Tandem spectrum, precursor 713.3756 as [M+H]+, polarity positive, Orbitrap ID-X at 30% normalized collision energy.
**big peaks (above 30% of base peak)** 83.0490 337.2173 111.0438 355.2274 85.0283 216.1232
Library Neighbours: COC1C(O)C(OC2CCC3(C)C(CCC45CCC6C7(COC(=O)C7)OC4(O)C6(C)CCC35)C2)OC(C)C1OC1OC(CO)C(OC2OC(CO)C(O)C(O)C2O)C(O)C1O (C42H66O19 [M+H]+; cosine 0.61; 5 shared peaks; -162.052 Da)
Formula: C36H56O14
Fragments: 355.2274 C23H31O3+; 337.2173 C23H29O2+; 111.0438 C6H7O2+; 85.0283 C4H5O2+; 83.0490 C5H7O+
Groups: lactone, alcohol, methoxy, steroid-type tetracycle
Smiles: COC1C(O)C(C)OC(OC2C(CO)OC(OC3CC(O)C4(C)C(CCC5C4CCC4(C)C(C6=CC(=O)OC6)CCC54O)C3)C(O)C2O)C1O
